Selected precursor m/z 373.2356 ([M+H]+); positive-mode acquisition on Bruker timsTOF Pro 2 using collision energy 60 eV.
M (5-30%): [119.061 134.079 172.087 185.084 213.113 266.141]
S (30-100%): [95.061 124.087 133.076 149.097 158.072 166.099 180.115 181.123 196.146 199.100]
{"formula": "C19H28N6O2", "groups": "lactam, methoxy, pyrazole, pyrimidine", "smiles": "COCc1cc(NC2CCC(=O)NC2c2cnn(C)c2)nc(C(C)(C)C)n1"}
